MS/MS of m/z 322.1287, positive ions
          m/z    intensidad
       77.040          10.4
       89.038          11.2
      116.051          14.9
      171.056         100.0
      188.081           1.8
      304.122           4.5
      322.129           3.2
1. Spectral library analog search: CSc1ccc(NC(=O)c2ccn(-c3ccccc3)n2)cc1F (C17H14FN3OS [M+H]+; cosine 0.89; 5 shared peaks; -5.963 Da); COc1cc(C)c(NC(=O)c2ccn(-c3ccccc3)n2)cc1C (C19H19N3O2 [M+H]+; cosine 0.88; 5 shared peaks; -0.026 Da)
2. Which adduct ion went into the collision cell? [M+H]+
3. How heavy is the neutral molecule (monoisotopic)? 321.1226
4. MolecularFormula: C17H15N5O2
5. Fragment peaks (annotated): 304.122 C17H14N5O+, 171.056 C10H7N2O+, 77.040 C6H5+
6. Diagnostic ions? 77.040 = phenyl
7. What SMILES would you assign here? NC(=O)Nc1ccc(NC(=O)c2ccn(-c3ccccc3)n2)cc1
8. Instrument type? Bruker timsTOF Pro 2
9. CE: 20/40/60 eV combined
10. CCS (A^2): 270.1
